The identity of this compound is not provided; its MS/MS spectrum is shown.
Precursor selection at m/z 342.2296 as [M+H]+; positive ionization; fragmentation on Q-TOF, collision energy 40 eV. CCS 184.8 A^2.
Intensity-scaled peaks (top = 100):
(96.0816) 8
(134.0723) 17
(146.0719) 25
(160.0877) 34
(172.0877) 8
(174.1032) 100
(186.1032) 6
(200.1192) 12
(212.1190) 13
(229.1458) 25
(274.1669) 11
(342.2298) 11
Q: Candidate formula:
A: C19H27N5O
Q: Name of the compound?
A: 2-[4-(1H-1,3-benzodiazol-2-yl)-1,4-diazepan-1-yl]-N-(1-cyclopropylethyl)acetamide
Q: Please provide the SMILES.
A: CC(NC(=O)CN1CCCN(c2nc3ccccc3[nH]2)CC1)C1CC1
